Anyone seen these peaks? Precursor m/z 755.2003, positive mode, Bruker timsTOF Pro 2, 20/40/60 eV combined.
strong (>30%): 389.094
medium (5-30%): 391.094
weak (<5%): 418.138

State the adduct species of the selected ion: [2M+Na]+. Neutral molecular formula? C17H19FN2O4S. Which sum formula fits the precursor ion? C34H38F2N4NaO8S2+.
